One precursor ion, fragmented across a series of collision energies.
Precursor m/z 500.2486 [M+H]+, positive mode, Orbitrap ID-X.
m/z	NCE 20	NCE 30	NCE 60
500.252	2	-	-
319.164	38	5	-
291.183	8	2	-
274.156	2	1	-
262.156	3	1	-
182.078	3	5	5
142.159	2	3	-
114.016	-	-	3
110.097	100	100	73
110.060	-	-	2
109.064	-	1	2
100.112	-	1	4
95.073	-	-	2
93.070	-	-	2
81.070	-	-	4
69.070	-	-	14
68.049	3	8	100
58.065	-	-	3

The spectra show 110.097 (C7H12N+) as the strongest signal at low energy, with 68.049 (C4H6N+) taking its place at high energy.
{"fragments": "110.097 C7H12N+; 69.070 C5H9+; 68.049 C4H6N+", "formula": "C23H32F3N5O4", "smiles": "CC(C)(C)C(NC(=O)C(F)(F)F)C(=O)N1CC2C(C1C(=O)NC(C#N)CC1CCNC1=O)C2(C)C", "name": "Nirmatrelvir"}
